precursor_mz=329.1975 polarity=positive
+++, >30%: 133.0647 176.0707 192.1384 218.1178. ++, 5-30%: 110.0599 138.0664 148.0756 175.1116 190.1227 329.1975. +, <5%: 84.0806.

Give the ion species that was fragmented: [M+H]+. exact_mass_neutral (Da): 328.1899. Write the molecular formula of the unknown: C18H24N4O2. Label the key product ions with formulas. 218.1178 C13H16NO2+; 192.1384 C12H18NO+; 190.1227 C12H16NO+; 176.0707 C10H10NO2+; 175.1116 C12H15O+; 148.0756 C9H10NO+; 138.0664 C6H8N3O+; 133.0647 C9H9O+. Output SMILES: CCCOc1ccc2c(c1)CCN(C(=O)Cc1cn(CC)nn1)C2. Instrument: Orbitrap ID-X. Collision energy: 30% (normalized).
